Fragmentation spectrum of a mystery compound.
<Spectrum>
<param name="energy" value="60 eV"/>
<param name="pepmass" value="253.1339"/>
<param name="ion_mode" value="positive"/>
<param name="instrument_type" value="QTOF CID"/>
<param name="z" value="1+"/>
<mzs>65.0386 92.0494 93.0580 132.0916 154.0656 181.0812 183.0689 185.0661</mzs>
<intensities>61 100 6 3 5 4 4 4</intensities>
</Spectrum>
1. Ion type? [M+H-H2O]+
2. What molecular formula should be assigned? C16H18N2O2
3. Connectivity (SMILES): CC(C)Oc1ccc(C(=O)NCc2ccccn2)cc1
